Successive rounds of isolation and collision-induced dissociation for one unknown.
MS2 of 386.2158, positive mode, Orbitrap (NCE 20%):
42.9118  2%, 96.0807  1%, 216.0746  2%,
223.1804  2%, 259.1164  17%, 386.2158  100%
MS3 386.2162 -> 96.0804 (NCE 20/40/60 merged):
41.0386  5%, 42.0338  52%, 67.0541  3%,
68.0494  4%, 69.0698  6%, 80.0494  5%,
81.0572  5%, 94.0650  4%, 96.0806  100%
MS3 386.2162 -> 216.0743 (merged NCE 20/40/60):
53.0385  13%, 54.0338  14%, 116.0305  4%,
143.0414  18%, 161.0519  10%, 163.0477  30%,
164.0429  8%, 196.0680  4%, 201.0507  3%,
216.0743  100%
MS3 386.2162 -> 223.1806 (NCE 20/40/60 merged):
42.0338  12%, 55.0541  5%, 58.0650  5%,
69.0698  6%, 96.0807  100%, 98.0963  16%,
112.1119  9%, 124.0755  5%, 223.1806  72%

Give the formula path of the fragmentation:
C18H27F3N5O+ -(C12H17F3N4O)-> C6H10N+
C18H27F3N5O+ -(C9H18N2O)-> C9H9F3N3+
C18H27F3N5O+ -(C5H4F3N3)-> C13H23N2O+
1. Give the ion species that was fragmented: [M+H]+
2. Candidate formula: C18H26F3N5O
3. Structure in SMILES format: O=C(CN1CCC(Nc2cc(C(F)(F)F)ncn2)CC1)N1CCCCCC1
